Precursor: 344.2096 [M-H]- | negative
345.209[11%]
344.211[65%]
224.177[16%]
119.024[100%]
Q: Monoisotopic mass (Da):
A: 345.2165
Q: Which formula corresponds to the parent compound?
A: C18H27N5O2
Q: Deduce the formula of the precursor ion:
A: C18H26N5O2-
Q: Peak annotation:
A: 224.177 C12H22N3O-, 119.024 C6H3N2O-
Q: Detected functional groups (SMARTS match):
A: amide; tertiary amine; urea; pyridine; piperidine; piperazine
Q: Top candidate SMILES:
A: CC1CCCCN1C(=O)CN1CCN(C(=O)Nc2cccnc2)CC1
Q: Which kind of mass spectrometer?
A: Bruker timsTOF Pro 2
Q: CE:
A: 40 eV
Q: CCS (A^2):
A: 194.5
